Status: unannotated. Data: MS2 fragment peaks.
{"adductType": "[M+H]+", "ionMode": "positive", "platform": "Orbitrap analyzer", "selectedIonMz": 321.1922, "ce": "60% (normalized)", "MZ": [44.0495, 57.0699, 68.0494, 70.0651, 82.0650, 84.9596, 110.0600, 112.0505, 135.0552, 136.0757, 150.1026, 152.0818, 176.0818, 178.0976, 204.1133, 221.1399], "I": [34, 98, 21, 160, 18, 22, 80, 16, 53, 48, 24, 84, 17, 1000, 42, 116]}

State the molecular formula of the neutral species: C16H24N4O3
What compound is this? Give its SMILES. CC(C)(C)OC(=O)N1CCN(c2nc(C3CC3)cc(=O)[nH]2)CC1
